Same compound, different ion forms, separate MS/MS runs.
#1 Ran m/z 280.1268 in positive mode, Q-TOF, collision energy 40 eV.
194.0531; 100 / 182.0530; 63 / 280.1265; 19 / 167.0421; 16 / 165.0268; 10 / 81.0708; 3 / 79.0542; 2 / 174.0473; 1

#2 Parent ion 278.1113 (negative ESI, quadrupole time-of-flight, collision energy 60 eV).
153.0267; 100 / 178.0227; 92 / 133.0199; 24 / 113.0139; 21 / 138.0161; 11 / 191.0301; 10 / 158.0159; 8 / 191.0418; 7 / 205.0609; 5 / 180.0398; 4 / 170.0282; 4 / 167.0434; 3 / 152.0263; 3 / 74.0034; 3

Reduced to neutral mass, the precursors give 279.1195 from 280.1268 as [M+H]+; 279.1186 from 278.1113 as [M-H]-.
Formula	C14H15F2N3O
Fragments	from the [M+H]+ precursor, 194.0531 C9H6F2N3+, 182.0530 C8H6F2N3+, 167.0421 C8H5F2N2+, 165.0268 C8H3F2N2+, 81.0708 C6H9+
Name	6,7-difluoro-N-[(oxan-3-yl)methyl]quinazolin-4-amine
Smiles	Fc1cc2ncnc(NCC3CCCOC3)c2cc1F
